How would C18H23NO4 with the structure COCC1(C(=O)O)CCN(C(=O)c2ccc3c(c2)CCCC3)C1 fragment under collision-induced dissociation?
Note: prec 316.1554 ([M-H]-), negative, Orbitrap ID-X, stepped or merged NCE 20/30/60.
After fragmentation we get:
below 5%: 41.9981 [CNO-] 147.0815 [C10H11O-] 254.1184 [C16H16NO2-]
5-30%: 75.0085 80.0500 [C5H6N-] 174.0919 [C11H12NO-] 272.1653 [C17H22NO2-]
above 30% of base peak: 240.1390 [C16H18NO-] 316.1553 [C18H22NO4-]
